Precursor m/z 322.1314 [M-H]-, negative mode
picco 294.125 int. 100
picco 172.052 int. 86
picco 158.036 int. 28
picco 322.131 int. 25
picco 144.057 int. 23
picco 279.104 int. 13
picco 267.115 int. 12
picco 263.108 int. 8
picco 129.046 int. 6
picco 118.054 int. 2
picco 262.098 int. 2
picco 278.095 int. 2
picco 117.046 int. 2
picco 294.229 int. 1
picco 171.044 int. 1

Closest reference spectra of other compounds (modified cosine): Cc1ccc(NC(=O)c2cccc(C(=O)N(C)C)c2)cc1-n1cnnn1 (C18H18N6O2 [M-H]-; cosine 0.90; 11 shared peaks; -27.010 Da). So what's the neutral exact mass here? 323.1382. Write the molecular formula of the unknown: C17H17N5O2. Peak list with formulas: 144.057 C8H6N3-. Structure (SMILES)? COCc1cccc(C(=O)Nc2ccc(C)c(-n3cnnn3)c2)c1. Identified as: 3-(methoxymethyl)-N-[4-methyl-3-(1H-1,2,3,4-tetrazol-1-yl)phenyl]benzamide. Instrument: Bruker timsTOF Pro 2. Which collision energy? stepped 20/40/60 eV. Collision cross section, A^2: 184.1.
